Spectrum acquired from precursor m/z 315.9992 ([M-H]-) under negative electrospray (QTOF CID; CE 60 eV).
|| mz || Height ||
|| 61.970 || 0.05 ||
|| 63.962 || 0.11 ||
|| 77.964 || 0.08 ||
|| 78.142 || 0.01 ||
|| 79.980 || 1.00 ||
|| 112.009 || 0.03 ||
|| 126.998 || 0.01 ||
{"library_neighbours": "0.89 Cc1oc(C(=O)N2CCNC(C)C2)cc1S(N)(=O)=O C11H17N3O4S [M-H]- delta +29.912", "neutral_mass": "317.0059", "formula": "C11H12ClN3O2S2", "fragments": "79.980 H2NO2S-, 77.964 NO2S-, 63.962 O2S-", "smiles": "Cc1nc(NCc2ccccc2Cl)sc1S(N)(=O)=O", "name": "2-{[(2-chlorophenyl)methyl]amino}-4-methyl-1,3-thiazole-5-sulfonamide"}
